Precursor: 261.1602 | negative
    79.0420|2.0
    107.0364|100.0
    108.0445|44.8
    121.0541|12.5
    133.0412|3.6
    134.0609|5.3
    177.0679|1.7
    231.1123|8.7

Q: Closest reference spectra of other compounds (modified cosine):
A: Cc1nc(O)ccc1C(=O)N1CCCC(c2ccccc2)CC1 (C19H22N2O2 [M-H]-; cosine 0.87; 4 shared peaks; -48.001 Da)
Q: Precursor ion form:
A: [M-H]-
Q: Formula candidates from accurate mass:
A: C15H22N2O2 (-2.5 ppm), C8H22N8S (-5.1 ppm), C13H27O3P (-8.8 ppm); 9 CHNOPSFCl formulas within 10 ppm
Q: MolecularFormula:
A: C15H22N2O2
Q: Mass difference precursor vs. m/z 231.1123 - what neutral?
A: C2H6
Q: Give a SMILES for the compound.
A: CCC1CCCCCN1C(=O)c1cncc(C)c1O
Q: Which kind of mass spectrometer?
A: Bruker timsTOF Pro 2
Q: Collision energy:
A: 60 eV
Q: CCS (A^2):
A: 173.6
